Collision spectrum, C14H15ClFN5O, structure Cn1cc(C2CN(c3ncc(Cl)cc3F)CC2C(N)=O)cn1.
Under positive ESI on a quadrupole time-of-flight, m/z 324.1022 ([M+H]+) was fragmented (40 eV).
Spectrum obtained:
95.0611 37
109.0768 13
118.0532 5
119.0611 10
121.0770 5
129.9863 6 C5H2ClFN+
133.0769 24
149.0718 11 C8H9N2O+
156.9970 6 C6H3ClFN2+
159.0127 51 C6H5ClFN2+
161.0717 7 C9H9N2O+
171.0125 5 C7H5ClFN2+
197.0284 20 C9H7ClFN2+
212.0388 11 C9H8ClFN3+
224.0390 8 C10H8ClFN3+
225.0231 7 C10H7ClFN2O+
226.0552 5 C10H10ClFN3+
253.0658 100 C11H11ClFN4+
265.0658 48 C12H11ClFN4+
279.0815 5 C13H13ClFN4+
Ion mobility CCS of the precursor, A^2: 171.2
